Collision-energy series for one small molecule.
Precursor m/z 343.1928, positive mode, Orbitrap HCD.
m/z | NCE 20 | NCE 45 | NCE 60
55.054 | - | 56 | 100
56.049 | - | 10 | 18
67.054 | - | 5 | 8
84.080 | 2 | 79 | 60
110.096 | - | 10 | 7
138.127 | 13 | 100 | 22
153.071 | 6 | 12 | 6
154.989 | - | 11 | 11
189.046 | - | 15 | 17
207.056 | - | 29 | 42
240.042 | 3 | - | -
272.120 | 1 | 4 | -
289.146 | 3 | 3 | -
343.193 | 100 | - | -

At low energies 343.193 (C19H24FN4O+) dominates the spectrum; 55.054 (C4H7+) does so at high energies.
{"adduct": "[M+H]+", "formula": "C19H23FN4O", "smiles": "O=C(NC1CCN(CC2CC2)CC1)c1ccn(-c2ccc(F)cc2)n1"}
